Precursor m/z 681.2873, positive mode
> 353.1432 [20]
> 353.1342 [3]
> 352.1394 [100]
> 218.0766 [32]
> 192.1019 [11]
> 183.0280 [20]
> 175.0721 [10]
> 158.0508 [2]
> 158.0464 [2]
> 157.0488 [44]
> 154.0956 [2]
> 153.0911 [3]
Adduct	[2M+Na]+
Neutral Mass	329.1488
Formula	C16H19N5O3
Smiles	CCc1ccc(C(COC)NC(=O)Nc2nnc3ccccn23)o1
Instrument	Bruker timsTOF Pro 2
Collision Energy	40 eV
Ccs	268.9
